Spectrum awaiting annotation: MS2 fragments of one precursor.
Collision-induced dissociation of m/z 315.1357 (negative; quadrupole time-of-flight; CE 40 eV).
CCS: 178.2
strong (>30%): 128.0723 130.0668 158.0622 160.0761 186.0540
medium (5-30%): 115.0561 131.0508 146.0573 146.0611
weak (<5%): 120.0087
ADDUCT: [M-H]-
FORMULA: C17H20N2O4
GROUPS: carboxylic acid, amide, lactam, benzene ring, pyrrolidine
NAME: 2-{1-[2-(2-oxo-1,2,3,4-tetrahydroquinolin-1-yl)acetyl]pyrrolidin-2-yl}acetic acid
SMILES: C1(CC(=O)O)CCCN1C(=O)CN1C(=O)CCc2ccccc21
